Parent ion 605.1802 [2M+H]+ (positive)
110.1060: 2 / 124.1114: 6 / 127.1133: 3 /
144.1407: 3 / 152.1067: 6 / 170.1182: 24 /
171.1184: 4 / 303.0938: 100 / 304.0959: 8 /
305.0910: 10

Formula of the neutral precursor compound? C13H19ClN2O2S. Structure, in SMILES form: O=C(Nc1ccsc1Cl)N1CCCC(CCO)CC1. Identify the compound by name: N-(2-chlorothiophen-3-yl)-4-(2-hydroxyethyl)azepane-1-carboxamide. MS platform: Bruker timsTOF Pro 2. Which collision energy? 40 eV. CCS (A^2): 224.9.
